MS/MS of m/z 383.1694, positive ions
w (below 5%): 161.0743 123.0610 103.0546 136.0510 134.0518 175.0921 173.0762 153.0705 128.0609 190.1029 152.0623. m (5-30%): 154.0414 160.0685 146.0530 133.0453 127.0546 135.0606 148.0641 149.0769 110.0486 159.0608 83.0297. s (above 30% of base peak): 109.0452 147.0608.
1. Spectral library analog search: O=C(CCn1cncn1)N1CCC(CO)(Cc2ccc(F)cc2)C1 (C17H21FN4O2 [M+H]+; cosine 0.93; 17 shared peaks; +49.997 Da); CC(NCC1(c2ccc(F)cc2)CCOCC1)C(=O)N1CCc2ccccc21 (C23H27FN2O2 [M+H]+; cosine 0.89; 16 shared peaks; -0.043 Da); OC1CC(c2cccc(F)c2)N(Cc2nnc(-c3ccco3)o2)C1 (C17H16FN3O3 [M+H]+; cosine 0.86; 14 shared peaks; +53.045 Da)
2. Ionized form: [M+H]+
3. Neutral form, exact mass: 382.1617
4. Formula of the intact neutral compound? C18H21F3N4O2
5. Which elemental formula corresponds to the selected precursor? C18H22F3N4O2+
6. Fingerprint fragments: 109.0452 = fluorobenzyl
7. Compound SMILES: FC(F)c1c(NC(=O)N2CCC(CO)(Cc3ccc(F)cc3)C2)cnn1C
8. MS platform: Bruker timsTOF Pro 2
9. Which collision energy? 60 eV
10. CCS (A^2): 185.8
